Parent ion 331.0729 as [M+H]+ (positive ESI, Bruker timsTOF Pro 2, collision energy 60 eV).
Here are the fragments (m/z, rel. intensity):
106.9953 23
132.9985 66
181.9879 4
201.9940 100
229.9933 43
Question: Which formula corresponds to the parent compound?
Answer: C14H13F3N2O2S
Question: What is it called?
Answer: 4-(3-ethoxyazetidine-1-carbonyl)-2-(trifluoromethyl)-1,3-benzothiazole
Question: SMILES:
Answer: CCOC1CN(C(=O)c2cccc3sc(C(F)(F)F)nc23)C1
